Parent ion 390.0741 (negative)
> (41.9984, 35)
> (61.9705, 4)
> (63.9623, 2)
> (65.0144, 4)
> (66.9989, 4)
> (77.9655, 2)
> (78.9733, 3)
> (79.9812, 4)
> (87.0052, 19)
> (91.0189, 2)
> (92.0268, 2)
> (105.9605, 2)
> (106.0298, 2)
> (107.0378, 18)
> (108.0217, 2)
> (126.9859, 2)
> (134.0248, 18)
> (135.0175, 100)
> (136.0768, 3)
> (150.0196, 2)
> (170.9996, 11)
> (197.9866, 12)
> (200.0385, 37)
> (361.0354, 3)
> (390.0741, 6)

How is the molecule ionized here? [M-H]-
Formulas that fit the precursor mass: C15H16F3N3O4S (0.0 ppm), C10H20ClFN5O6P (-2.6 ppm), C12H14F5N3O6 (+2.8 ppm), C12H23ClNO9P (+3.8 ppm); 90 CHNOPSFCl formulas within 5 ppm
Formula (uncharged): C15H16F3N3O4S
Signature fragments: 41.9984 = cyanate
Canonical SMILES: CCOc1cccc(S(=O)(=O)NC(=O)C(C)n2ccc(C(F)(F)F)n2)c1
Which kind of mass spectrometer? Orbitrap ID-X, MSn scans merged into one pseudo-MS2
CE: NCE 20/40/45/60 merged
